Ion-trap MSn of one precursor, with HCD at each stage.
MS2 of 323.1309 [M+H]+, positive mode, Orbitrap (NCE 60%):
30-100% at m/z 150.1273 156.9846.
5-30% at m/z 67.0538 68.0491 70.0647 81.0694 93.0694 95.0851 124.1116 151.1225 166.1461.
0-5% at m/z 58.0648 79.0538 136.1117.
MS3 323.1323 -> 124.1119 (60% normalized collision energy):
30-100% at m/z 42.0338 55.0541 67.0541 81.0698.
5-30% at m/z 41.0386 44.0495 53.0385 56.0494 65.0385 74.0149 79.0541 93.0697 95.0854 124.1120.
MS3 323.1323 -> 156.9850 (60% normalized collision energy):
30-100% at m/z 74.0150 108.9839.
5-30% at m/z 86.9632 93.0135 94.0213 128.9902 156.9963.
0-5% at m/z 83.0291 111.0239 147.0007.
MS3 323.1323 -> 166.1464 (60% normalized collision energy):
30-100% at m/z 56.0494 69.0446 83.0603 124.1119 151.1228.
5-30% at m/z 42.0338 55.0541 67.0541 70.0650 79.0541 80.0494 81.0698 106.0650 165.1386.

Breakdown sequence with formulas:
C17H21ClFN2O+ -(C9H7ClFNO)-> C8H14N+
C17H21ClFN2O+ -(C10H18N2)-> C7H3ClFO+
C17H21ClFN2O+ -(C7H3ClFO)-> C10H18N2+
Q: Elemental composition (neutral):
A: C17H20ClFN2O
Q: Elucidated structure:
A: O=C(c1ccc(F)cc1Cl)N1CC(N2CC3CCCC3C2)C1
